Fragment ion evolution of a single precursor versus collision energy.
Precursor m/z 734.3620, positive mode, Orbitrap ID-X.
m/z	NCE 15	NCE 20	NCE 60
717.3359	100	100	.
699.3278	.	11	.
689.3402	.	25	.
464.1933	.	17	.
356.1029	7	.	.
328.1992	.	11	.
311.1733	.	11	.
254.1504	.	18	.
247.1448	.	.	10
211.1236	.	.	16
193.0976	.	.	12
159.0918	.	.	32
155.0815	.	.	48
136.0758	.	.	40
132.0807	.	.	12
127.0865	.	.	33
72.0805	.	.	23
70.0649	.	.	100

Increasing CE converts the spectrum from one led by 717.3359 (C36H45N8O8+) to one led by 70.0649 (C4H8N+).
ADDUCT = [M+NH4]+
FRAGMENTS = 717.3359 C36H45N8O8+; 699.3278 C36H43N8O7+; 689.3402 C35H45N8O7+; 159.0918 C10H11N2+; 136.0758 C8H10NO+; 132.0807 C9H10N+; 72.0805 C4H10N+; 70.0649 C4H8N+
FORMULA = C36H44N8O8
CLASS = Carboxylic acids and derivatives / Amino acids, peptides, and analogues
SMILES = CC(C)C1NC(=O)CNC(=O)C2CCCN2C(=O)C(Cc2c[nH]c3ccccc23)NC(=O)CNC(=O)C(Cc2ccc(O)cc2)NC(=O)CNC1=O
NAME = Cyclo(glycyltryptophylprolylglycylvalylglycyltyrosyl)
